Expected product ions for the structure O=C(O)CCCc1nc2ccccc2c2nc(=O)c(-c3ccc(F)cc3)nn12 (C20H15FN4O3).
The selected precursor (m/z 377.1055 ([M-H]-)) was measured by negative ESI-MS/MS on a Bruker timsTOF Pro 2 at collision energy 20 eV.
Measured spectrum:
mz:377.1048; relInt:100
mz:305.0839; relInt:42
mz:212.0820; relInt:35
mz:333.1154; relInt:25
mz:305.1087; relInt:12
mz:184.0509; relInt:4
mz:263.0988; relInt:3
CCS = 187.9
